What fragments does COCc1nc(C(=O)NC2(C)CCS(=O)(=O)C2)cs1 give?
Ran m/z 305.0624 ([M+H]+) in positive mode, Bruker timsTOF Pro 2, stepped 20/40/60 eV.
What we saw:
mz,intensity,formula
71.9907,43,C2H2NS+
98.0066,44,C4H4NS+
99.9860,102,C3H2NOS+
123.0020,73,C5H3N2S+
133.0329,42,C5H9O2S+
141.0126,306,C5H5N2OS+
155.0284,140,C6H7N2OS+
156.0122,999,C6H6NO2S+
158.0084,55,
173.0388,144,C6H9N2O2S+
273.0369,387,C10H13N2O3S2+
305.0633,288,C11H17N2O4S2+
